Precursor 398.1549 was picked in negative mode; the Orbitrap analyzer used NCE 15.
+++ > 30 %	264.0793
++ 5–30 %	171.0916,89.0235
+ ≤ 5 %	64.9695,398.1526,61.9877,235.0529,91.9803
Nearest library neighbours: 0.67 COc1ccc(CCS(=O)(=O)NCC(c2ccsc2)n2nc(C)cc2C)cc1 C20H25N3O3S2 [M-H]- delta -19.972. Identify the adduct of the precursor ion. [M-H]-. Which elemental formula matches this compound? C21H25N3O3S. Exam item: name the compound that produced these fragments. 2-(4-methoxyphenyl)-N-{2-[4-(1-methyl-1H-pyrazol-5-yl)phenyl]ethyl}ethane-1-sulfonamide. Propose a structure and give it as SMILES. COc1ccc(CCS(=O)(=O)NCCc2ccc(-c3ccnn3C)cc2)cc1.
